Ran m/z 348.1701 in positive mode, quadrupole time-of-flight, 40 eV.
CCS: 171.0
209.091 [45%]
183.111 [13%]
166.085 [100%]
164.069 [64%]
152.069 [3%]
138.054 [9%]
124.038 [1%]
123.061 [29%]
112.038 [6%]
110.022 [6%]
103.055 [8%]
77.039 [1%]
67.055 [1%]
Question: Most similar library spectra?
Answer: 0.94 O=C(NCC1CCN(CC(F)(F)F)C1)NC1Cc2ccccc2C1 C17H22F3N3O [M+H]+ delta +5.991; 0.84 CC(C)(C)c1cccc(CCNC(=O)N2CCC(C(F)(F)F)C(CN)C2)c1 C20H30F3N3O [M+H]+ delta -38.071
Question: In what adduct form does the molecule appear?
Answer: [M+H]+
Question: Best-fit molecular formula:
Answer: C16H21F4N3O
Question: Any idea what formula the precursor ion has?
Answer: C16H22F4N3O+
Question: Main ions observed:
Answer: 209.091 C8H12F3N2O+, 183.111 C7H14F3N2+, 166.085 C7H11F3N+, 164.069 C7H9F3N+, 138.054 C5H7F3N+, 112.038 C3H5F3N+, 110.022 C3H3F3N+
Question: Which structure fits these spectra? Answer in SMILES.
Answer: CC(NC(=O)NCC1CCN(CC(F)(F)F)C1)c1cccc(F)c1
